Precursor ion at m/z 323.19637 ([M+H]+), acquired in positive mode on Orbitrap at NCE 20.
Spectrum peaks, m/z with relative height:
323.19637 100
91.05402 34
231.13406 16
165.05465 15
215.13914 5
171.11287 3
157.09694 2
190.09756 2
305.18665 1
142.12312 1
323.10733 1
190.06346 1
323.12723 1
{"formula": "C17H26N2O4", "smiles": "C(=O)(OCC)N1CCN(CC(O)COCc2ccccc2)CC1"}
